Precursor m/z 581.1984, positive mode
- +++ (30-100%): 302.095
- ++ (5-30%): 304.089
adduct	[2M+Na]+
formula	C13H17N3O2S
instrument	Bruker timsTOF Pro 2
collision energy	40 eV
ccs	235.8
